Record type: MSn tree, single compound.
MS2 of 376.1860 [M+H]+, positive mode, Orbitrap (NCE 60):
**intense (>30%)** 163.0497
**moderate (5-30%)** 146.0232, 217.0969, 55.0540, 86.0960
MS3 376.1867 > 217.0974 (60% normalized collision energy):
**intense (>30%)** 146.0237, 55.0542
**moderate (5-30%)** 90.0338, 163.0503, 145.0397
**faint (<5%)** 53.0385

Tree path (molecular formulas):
C19H26N3O5+ -(C7H13NO3)-> C12H13N2O2+
Which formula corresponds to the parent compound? C19H25N3O5. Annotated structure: C(C(=O)NC(CC(C)C)C(=O)O)(C(C)C)n1c(=O)[nH]c2ccccc2c1=O. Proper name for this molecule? EiM07-17670.
